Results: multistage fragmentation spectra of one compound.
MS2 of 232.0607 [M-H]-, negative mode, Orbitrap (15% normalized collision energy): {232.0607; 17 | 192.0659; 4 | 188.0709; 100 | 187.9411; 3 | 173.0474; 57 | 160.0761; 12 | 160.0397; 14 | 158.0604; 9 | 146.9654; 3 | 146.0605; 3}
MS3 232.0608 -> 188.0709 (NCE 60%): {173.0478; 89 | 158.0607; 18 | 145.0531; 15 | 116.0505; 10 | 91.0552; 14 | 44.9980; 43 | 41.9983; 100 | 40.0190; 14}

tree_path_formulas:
C12H10NO4- -(CO2)-> C11H10NO2-
1. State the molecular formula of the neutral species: C12H11NO4
2. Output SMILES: Cc1ccc2c(c1)C(=O)N(C(C)C(=O)O)C2=O
